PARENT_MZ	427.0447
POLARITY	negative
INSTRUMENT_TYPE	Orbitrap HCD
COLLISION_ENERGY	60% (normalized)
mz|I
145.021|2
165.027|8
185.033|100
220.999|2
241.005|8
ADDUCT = [M-H]-
NEUTRAL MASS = 428.0530
PRECURSOR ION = C18H9F6N4S-
FORMULA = C18H10F6N4S
GROUPS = aniline nitrogen; benzene ring; pyridine; imidazole; thiazole; trifluoromethyl
NAME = Antitumor Compound 1
SMILES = FC(F)(F)c1ccc(Nc2nc(-c3c(C(F)(F)F)nc4ccccn34)cs2)cc1
